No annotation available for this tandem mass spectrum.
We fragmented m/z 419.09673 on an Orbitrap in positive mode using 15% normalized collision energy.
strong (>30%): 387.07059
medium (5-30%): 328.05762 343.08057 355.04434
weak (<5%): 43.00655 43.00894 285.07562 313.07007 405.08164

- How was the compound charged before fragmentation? [M+H]+
- Which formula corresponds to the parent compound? C20H18O10
- Substructures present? ester; methoxy; benzene ring
- Structure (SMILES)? COC(=O)c1cc(OC)c2c(c1-c1c(C(=O)OC)cc(OC)c3c1OCO3)OCO2
- What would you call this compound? Bifendate
